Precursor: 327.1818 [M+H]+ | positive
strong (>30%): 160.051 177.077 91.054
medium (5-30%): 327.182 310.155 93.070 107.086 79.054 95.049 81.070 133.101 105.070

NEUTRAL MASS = 326.1743
CANDIDATE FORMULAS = C9H24FN8O2P (+0.4 ppm), C18H22N4O2 (+0.8 ppm), C15H31FO2S2 (-1.3 ppm), C13H23ClN8 (+3.4 ppm), C17H27ClN2O2 (-4.9 ppm); 17 CHNOPSFCl formulas within 5 ppm
FORMULA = C18H22N4O2
FRAGMENTS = 310.155 C18H20N3O2+, 177.077 C8H9N4O+, 160.051 C8H6N3O+, 93.070 C7H9+, 91.054 C7H7+
CLASS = Organoheterocyclic compounds / Pyrrolopyridines
GROUPS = amide, alcohol, pyridine
SMILES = c12cc[nH]c1ncc(C(N)=O)c2NC1C2CC3CC1CC(O)(C3)C2
NAME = Peficitinib
INSTRUMENT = Orbitrap ID-X
COLLISION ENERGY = NCE 60
